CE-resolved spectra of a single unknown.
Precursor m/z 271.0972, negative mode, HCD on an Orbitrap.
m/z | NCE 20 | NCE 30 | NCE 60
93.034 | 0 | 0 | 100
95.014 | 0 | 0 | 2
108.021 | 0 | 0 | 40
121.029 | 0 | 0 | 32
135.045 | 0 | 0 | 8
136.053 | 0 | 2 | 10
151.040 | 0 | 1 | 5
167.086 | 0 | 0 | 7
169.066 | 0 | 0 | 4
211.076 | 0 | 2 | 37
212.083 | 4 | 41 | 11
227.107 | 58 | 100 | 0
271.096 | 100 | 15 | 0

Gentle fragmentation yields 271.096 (C16H15O4-) as the main ion, while stronger fragmentation makes 93.034 (C6H5O-) the main ion.
Which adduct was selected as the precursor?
[M-H]-
Which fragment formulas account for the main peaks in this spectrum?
227.107 C15H15O2-; 212.083 C14H12O2-; 211.076 C14H11O2-; 136.053 C8H8O2-; 121.029 C7H5O2-; 108.021 C6H4O2-; 93.034 C6H5O-
Formula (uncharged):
C16H16O4
Structure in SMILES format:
COc1cc(O)c(C(=O)O)c(CCc2ccccc2)c1
